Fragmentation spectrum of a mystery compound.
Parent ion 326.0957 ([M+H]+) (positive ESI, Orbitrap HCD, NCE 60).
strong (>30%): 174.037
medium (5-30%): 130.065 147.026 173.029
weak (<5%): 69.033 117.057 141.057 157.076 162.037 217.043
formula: C17H15N3O2S
smiles: O=C(NCc1cccnc1-c1cccs1)c1cc(C2CC2)on1
